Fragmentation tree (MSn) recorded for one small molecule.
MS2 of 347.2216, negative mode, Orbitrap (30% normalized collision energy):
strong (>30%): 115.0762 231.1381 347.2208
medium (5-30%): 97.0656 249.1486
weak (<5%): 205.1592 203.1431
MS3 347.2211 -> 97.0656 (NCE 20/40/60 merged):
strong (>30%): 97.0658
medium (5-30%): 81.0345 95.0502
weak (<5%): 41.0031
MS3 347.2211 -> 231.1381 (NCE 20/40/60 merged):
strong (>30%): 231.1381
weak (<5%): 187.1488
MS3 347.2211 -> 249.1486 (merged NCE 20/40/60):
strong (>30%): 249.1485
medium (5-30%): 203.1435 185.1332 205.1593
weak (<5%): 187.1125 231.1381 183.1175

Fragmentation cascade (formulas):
C21H31O4- -(C15H22O3)-> C6H9O-
C21H31O4- -(C6H12O2)-> C15H19O2-
C21H31O4- -(C6H10O)-> C15H21O3-
Q: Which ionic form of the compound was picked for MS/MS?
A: [M-H]-
Q: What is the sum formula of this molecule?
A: C21H32O4
Q: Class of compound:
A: Sesquiterpenoids
Q: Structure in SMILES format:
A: C=C(C(=O)O)C1CC(OC(=O)CC(C)CC)C2(C)CCCC(=C)C2C1
